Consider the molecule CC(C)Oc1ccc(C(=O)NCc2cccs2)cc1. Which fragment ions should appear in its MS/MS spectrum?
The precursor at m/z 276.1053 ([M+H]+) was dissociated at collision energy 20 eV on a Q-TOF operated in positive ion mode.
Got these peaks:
ProductMz	Relative intensity	Annotation
97.0113	438	C5H5S+
121.0294	272	C7H5O2+
163.0761	1000	C10H11O2+
